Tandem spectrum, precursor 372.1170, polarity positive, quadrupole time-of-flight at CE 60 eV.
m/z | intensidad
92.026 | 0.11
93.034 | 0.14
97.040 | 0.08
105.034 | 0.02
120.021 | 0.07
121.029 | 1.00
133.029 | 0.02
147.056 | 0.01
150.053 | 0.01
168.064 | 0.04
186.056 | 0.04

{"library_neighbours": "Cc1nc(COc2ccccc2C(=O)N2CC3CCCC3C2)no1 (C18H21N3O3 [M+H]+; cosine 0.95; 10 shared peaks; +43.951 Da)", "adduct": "[M+H]+", "formula": "C16H16F3N3O4", "fragments": "97.040 C4H5N2O+; 93.034 C6H5O+", "groups": "amide; alcohol; benzene ring; pyrrolidine; trifluoromethyl", "smiles": "c1(OCc2noc(C)n2)ccccc1C(=O)N1CCC(O)(C(F)(F)F)C1"}
